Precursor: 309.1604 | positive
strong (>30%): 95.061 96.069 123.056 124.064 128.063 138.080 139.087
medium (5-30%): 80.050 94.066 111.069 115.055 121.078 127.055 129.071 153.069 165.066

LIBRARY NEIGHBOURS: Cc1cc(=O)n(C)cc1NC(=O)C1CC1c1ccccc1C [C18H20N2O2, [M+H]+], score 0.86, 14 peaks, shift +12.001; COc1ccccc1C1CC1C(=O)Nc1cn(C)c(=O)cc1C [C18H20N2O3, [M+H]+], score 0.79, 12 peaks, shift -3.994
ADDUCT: [M+H]+
NEUTRAL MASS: 308.1525
CANDIDATE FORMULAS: C19H20N2O2 (+2.1 ppm), C11H24N4O4S (+4.2 ppm), C15H26ClFO3 (-7.6 ppm), C14H18F2N6 (-9.7 ppm); 26 CHNOPSFCl formulas within 10 ppm
FORMULA: C19H20N2O2
PRECURSOR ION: C19H21N2O2+
SMILES: Cc1cc(=O)n(C)cc1NC(=O)C1CC12CCc1ccccc12
INSTRUMENT: Bruker timsTOF Pro 2
COLLISION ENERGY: 60 eV
CCS: 183.2
